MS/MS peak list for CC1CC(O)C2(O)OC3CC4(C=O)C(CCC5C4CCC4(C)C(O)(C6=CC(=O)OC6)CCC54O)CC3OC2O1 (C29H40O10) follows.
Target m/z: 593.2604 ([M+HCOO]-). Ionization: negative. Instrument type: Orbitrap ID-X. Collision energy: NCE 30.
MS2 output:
97.029 3
127.040 33
143.035 17
284.031 49
285.039 9
293.044 6
413.086 6
419.206 22
529.243 6
547.253 100
